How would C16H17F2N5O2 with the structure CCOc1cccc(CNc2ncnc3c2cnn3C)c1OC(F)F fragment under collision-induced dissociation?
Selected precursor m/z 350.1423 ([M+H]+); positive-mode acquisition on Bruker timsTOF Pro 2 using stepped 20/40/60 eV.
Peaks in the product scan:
350.1434 : 999, 153.0352 : 768, 123.0446 : 581, 310.1306 : 444, 151.0759 : 410, 133.0513 : 334, 180.0686 : 239, 77.0389 : 146, 95.0494 : 97, 105.0338 : 87, 125.0405 : 76, 105.0703 : 57, 160.0621 : 48, 97.0451 : 42, 173.0413 : 35, 254.1039 : 34
Collision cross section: 177.1
